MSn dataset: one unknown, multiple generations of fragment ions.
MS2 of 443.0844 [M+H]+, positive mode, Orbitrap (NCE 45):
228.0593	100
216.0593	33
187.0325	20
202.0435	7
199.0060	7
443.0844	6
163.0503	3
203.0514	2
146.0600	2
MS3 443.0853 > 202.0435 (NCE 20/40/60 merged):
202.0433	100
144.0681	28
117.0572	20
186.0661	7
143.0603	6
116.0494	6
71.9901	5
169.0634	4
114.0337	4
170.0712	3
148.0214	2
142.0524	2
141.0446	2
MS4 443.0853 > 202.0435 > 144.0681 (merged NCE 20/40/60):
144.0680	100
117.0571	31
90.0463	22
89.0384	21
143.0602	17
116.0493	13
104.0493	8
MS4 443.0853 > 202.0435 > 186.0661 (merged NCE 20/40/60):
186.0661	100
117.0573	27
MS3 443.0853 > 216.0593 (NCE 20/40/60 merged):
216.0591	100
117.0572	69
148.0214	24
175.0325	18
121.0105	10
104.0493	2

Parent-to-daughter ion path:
C20H19N4O4S2+ -(C10H11NO4S)-> C10H8N3S+
C20H19N4O4S2+ -(C9H9NO4S)-> C11H10N3S+
Question: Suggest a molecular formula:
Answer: C20H18N4O4S2
Question: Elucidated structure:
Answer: Cc1nn2c(CNS(=O)(=O)c3ccc4c(c3)OCCO4)c(-c3ccccc3)nc2s1
Question: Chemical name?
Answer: N-({2-METHYL-6-PHENYLIMIDAZO[2,1-B][1,3,4]THIADIAZOL-5-YL}METHYL)-2,3-DIHYDRO-1,4-BENZODIOXINE-6-SULFONAMIDE
